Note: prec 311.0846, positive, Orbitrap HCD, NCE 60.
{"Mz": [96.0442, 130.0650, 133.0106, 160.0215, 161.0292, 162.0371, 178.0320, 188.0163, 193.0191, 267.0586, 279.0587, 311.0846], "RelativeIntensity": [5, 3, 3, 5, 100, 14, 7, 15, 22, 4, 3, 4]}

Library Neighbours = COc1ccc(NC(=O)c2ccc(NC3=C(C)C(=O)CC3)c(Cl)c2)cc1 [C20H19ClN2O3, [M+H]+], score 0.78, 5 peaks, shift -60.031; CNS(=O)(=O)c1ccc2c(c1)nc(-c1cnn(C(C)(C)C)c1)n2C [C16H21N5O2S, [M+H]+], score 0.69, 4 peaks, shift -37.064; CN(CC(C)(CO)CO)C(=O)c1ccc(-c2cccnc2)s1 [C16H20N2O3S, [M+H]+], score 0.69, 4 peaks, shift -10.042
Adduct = [M+H]+
Neutral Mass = 310.0776
Formula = C17H14N2O2S
Fragments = 188.0163 C10H6NOS+; 162.0371 C9H8NS+; 161.0292 C9H7NS+
Groups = amide, methoxy, benzene ring, pyridine, thiophene
Smiles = COc1ccc(NC(=O)c2ccc(-c3ccsc3)nc2)cc1
Name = N-(4-METHOXYPHENYL)-6-(THIOPHEN-3-YL)PYRIDINE-3-CARBOXAMIDE
